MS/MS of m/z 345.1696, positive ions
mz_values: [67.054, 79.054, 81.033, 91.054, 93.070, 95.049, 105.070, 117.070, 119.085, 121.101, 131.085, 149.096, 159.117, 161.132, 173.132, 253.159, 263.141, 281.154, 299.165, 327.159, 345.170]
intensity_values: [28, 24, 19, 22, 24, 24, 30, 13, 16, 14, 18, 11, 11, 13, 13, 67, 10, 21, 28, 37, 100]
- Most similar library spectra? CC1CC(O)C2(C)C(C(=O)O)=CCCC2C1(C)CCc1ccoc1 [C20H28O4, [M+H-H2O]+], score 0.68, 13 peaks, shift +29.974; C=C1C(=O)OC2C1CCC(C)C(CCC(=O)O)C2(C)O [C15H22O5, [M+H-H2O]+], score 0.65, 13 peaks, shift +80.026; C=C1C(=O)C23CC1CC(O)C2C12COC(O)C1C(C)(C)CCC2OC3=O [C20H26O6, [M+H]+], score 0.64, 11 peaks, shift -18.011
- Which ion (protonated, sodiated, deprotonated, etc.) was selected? [M+H-H2O]+
- What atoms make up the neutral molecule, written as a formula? C20H26O6
- What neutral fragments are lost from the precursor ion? H2O (water) to 327.159; CH2O2 (formic acid (or H2O + CO)) to 299.165
- What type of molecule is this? Terpene lactones
- Pathway, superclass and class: Terpenoids / Diterpenoids / Colensane and Clerodane diterpenoids
- What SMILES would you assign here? CC1CC(O)C23COC(O)C2CCCC3C12CC(c1ccoc1)OC2=O
- Name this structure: Teukotschyn
- The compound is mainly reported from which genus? Teucrium
- Which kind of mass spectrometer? Orbitrap ID-X, MSn scans merged into one pseudo-MS2
- CE: merged NCE 20/30/40/60
